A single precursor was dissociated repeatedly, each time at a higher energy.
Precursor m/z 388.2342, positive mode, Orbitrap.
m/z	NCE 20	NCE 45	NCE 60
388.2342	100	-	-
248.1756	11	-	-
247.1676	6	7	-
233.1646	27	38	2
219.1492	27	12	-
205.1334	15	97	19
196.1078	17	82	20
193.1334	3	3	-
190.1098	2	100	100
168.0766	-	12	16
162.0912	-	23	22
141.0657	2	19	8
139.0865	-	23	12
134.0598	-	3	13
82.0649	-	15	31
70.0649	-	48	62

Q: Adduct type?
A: [M+H]+
Q: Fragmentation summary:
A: 248.1756 C14H22N3O+, 233.1646 C14H21N2O+, 219.1492 C13H19N2O+, 205.1334 C12H17N2O+, 196.1078 C9H14N3O2+, 168.0766 C7H10N3O2+, 162.0912 C10H12NO+, 141.0657 C6H9N2O2+
Q: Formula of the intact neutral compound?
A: C20H29N5O3
Q: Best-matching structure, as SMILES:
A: O=c1n(C)c(NCCCN2CCN(c3ccccc3OC)CC2)cc(=O)n1C
Q: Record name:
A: urapidil
